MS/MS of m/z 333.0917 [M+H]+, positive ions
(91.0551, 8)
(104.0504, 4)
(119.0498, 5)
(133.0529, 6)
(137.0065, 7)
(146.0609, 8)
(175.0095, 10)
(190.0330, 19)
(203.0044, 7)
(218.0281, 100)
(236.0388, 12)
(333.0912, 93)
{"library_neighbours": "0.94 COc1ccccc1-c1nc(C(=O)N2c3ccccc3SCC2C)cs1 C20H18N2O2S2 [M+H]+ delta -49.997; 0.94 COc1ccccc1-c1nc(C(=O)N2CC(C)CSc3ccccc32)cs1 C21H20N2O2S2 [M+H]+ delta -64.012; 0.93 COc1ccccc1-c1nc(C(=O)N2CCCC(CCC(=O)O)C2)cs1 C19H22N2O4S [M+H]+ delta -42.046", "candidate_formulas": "C8H12F4N6O4 (-3.6 ppm), C14H19ClFN2O2P (-3.8 ppm), C16H16N2O4S (+4.1 ppm); 88 CHNOPSFCl formulas within 10 ppm", "formula": "C16H16N2O4S", "precursor_ion": "C16H17N2O4S+", "fragments": "218.0281 C11H8NO2S+, 190.0330 C10H8NOS+, 175.0095 C9H5NOS+", "rdbe": "10", "smiles": "COc1ccccc1-c1nc(C(=O)N2CCC(C(=O)O)C2)cs1", "instrument": "Bruker timsTOF Pro 2", "collision_energy": "stepped 20/40/60 eV"}
